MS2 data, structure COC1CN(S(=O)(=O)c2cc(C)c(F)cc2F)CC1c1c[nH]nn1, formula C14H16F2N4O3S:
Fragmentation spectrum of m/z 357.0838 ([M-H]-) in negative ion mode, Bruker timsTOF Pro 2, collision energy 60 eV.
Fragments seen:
mz,intensity
107.030,999
127.036,552
94.040,216
95.048,99
123.043,88
138.067,64
87.024,39
135.067,37
94.029,37
108.056,29
104.037,27
122.035,24
133.051,21
CCS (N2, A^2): 173.1
